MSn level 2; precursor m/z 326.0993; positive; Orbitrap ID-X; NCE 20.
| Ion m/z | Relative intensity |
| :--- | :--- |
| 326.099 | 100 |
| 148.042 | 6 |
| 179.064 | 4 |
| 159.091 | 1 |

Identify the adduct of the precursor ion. [M+H]+. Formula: C14H19N3O2S2. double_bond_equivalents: 7. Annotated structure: Cc1nn(CCNS(=O)(=O)C2CC2)c(C)c1-c1cccs1.
